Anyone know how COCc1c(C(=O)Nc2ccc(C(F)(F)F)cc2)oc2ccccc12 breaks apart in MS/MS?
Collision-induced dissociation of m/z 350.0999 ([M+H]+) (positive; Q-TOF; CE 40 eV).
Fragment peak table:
# SHORT
145.025 / 193.090 / 220.071 / 220.076 / 249.080 / 272.062 / 272.075 / 290.065 / 291.086 / 300.070 / 319.083
# MEDIUM
172.037 / 272.070 / 290.076 / 290.082 / 300.063 / 318.074
# TALL
200.033
